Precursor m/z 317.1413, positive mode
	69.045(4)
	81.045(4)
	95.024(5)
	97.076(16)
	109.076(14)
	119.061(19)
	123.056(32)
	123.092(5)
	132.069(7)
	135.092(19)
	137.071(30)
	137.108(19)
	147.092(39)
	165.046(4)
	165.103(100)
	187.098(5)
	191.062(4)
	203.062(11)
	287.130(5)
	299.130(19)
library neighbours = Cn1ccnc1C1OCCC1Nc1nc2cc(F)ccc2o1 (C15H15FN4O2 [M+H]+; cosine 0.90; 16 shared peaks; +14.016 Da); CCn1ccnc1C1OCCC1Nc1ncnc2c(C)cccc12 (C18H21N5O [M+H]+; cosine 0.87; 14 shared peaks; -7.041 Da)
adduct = [M+H]+
formula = C16H17FN4O2
fragments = 165.103 C9H13N2O+, 137.108 C8H13N2+, 137.071 C7H9N2O+, 135.092 C8H11N2+, 123.056 C6H7N2O+
groups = benzene ring, imidazole, aryl fluoride
smiles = Fc1ccc2oc(NC3CCOC3c3nccn3CC)nc2c1
instrument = Bruker timsTOF Pro 2
collision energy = 40 eV
ccs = 170.1
